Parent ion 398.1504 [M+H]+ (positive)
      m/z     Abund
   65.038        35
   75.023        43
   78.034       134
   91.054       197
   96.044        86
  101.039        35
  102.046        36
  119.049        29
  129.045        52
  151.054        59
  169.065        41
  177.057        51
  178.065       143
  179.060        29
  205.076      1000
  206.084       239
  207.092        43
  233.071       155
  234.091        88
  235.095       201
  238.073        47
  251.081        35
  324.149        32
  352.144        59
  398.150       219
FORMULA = C24H19N3O3
PRECURSOR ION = C24H20N3O3+
CLASS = Amino acids, peptides, and analogues
SMILES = O=C(NC(Cc1ccccc1)C(=O)O)c1cc(-c2ccccn2)nc2ccccc12
INSTRUMENT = Orbitrap ID-X, MSn scans merged into one pseudo-MS2
COLLISION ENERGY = NCE 20/40/45/60 merged
